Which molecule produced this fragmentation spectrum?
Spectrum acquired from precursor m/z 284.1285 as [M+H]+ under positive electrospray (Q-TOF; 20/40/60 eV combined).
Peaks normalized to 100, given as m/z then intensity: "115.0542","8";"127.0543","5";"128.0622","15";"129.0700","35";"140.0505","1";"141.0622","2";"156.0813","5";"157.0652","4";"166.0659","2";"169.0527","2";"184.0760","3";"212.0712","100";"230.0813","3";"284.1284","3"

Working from [M+H]+: M = 284.1285 - 1.0073 = 283.1212 Da.
Q: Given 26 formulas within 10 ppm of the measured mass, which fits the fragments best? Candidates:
C17H17NO3 +1.3 ppm, 98%
C7H15F2N7O3 +2.8 ppm, 97%
C11H18N5O2P +5.0 ppm, 99%
C10H14FN7O2 +6.8 ppm, 97%
Tie-break: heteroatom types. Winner C17H17NO3 (+1.3 ppm, RDBE 10); runner-up C11H18N5O2P needs more element kinds.
Observed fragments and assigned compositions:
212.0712 C13H10NO2+, loss of C4H8O
184.0760 C12H10NO+, loss of C5H8O2
156.0813 C11H10N+, loss of C6H8O3
Pieces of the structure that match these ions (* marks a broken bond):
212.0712 *C(=O)c1cc(-c2ccccc2)c(C)[nH]c1=O
184.0760 *c1cc(-c2ccccc2)c(C)[nH]c1=O
Our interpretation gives but-3-en-1-yl 6-methyl-2-oxo-5-phenyl-1,2-dihydropyridine-3-carboxylate (C17H17NO3): C=CCCOC(=O)c1cc(-c2ccccc2)c(C)[nH]c1=O
